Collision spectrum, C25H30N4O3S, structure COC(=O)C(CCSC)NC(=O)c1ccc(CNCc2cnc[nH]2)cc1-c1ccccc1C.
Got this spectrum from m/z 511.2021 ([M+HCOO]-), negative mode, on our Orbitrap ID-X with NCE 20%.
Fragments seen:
353.1305 = 15
385.1572 = 16
433.1687 = 100 [C24H25N4O2S-]
465.1947 = 70 [C25H29N4O3S-]
